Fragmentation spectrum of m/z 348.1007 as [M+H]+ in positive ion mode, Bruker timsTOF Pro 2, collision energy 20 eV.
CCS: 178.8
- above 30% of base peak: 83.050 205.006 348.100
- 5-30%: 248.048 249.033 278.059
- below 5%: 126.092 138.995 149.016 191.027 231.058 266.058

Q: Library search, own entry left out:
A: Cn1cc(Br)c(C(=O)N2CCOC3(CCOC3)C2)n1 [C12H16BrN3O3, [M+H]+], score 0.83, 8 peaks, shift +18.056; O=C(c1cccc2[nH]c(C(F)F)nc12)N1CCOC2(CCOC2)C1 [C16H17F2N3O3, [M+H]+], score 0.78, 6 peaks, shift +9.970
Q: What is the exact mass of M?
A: 347.0924
Q: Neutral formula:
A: C18H18ClNO4
Q: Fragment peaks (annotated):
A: 278.059 C14H13ClNO3+; 249.033 C13H10ClO3+; 248.048 C13H11ClNO2+; 205.006 C11H6ClO2+; 83.050 C5H7O+
Q: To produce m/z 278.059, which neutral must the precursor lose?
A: C4H6O
Q: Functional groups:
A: amide; benzene ring; morpholine; furan; aryl chloride
Q: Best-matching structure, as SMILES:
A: O=C(c1ccc(-c2ccccc2Cl)o1)N1CCOC2(CCOC2)C1
